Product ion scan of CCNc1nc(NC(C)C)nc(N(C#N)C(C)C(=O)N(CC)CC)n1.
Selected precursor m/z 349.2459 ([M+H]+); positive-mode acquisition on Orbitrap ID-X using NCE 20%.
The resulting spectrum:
349.2451 / 0.35, 306.2400 / 0.14, 276.1564 / 1.00, 248.1614 / 0.04, 222.1458 / 0.12, 197.1503 / 0.04, 123.0238 / 0.03, 72.0804 / 0.03
